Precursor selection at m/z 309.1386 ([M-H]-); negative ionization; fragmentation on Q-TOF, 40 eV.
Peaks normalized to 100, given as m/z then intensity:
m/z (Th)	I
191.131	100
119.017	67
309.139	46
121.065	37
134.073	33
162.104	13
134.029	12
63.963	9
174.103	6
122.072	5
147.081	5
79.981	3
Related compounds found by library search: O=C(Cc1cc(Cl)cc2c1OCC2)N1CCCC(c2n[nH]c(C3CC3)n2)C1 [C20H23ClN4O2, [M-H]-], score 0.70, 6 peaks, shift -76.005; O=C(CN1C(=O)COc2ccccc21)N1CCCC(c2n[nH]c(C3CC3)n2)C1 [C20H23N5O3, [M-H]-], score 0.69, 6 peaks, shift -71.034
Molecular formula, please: C14H22N4O2S
Determine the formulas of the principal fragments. 191.131 C10H15N4-, 174.103 C10H12N3-, 162.104 C9H12N3-, 134.073 C7H8N3-, 134.029 C4H8NO2S-, 122.072 C6H8N3-, 119.017 C4H7O2S-, 63.963 O2S-
Assigned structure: n1[nH]c(C2CC2)nc1C1CCCN(S(=O)(=O)C2(C)CC2)C1
